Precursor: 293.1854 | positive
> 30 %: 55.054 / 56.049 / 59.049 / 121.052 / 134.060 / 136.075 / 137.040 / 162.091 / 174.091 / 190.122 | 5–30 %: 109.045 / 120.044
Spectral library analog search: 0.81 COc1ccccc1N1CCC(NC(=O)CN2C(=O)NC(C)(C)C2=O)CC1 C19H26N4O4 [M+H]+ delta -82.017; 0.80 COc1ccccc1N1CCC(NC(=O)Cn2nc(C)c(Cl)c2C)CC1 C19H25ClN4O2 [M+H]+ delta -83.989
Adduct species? [M+H]+
Deduce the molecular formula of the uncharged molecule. C16H24N2O3
Annotated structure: COc1ccccc1N1CCC(NC(=O)C(C)OC)CC1
MS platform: Orbitrap ID-X
CE: NCE 60%
